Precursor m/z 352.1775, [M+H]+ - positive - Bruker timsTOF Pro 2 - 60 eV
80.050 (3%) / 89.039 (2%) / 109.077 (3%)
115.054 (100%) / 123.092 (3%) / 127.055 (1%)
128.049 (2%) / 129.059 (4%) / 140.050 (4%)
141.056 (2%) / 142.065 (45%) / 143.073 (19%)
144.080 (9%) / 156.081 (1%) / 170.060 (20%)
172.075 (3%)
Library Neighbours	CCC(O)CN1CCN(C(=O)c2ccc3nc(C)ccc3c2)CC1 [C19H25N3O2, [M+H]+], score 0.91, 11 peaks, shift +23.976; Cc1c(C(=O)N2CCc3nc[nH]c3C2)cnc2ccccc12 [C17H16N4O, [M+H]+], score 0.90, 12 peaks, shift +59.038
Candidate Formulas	C13H27Cl2N7 (-0.8 ppm), C19H21N5O2 (+2.0 ppm), C11H26ClN9S (-5.2 ppm), C14H21F4N5O (+5.7 ppm), C15H27ClFN3O3 (-6.5 ppm); 40 CHNOPSFCl formulas within 10 ppm
Formula	C19H21N5O2
Groups	amide, methoxy, benzene ring, pyridine
Smiles	COCCn1nnc2c1CCN(C(=O)c1cnc3ccccc3c1C)C2
